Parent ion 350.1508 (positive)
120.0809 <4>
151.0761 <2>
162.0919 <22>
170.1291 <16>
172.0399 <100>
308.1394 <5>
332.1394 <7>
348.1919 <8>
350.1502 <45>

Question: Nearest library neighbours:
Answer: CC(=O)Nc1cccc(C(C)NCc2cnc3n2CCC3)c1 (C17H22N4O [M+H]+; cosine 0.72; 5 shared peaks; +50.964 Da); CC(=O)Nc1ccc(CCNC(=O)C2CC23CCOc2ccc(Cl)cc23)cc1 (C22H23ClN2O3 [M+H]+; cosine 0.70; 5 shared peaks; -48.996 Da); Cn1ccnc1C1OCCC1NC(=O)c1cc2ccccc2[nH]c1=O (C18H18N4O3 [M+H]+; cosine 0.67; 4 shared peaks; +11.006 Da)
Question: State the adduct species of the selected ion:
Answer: [M+H]+
Question: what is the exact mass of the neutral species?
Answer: 349.1426
Question: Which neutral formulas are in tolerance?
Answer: C20H19N3O3 (+2.5 ppm), C15H20ClN7O (+5.0 ppm), C13H26ClF2NO5 (-9.3 ppm), C12H26ClF2N3O2S (+9.4 ppm); 65 CHNOPSFCl formulas within 10 ppm
Question: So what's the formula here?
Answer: C20H19N3O3
Question: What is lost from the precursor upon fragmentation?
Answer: H2O (water) to 332.1394, C2H2O (ketene) to 308.1394
Question: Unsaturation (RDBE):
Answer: 13
Question: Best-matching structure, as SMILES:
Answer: CC(=O)Nc1ccc(CCNC(=O)c2ccc(-c3cnco3)cc2)cc1
Question: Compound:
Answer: N-[2-(4-acetamidophenyl)ethyl]-4-(1,3-oxazol-5-yl)benzamide
Question: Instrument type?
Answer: Bruker timsTOF Pro 2
Question: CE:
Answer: 20 eV
Question: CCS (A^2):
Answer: 181.3
